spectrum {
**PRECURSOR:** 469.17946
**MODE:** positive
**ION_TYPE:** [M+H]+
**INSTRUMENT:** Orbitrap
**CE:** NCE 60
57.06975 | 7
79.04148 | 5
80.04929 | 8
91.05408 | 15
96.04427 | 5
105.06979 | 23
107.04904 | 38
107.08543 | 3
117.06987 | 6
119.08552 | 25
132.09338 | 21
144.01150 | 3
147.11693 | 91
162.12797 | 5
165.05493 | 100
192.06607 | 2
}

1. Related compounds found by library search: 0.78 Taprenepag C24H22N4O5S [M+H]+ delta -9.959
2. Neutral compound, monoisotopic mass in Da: 468.1719
3. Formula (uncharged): C25H28N2O5S
4. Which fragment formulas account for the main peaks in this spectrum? 165.05493 C9H9O3+; 147.11693 C11H15+; 132.09338 C10H12+; 119.08552 C9H11+; 107.04904 C7H7O+; 105.06979 C8H9+; 91.05408 C7H7+; 80.04929 C5H6N+
5. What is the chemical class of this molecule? Benzene and substituted derivatives / Phenoxyacetic acid derivatives
6. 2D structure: CC(C)(C)c1ccc(CN(Cc2cccc(OCC(=O)O)c2)S(=O)(=O)c2cccnc2)cc1
7. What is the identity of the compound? Evatanepag
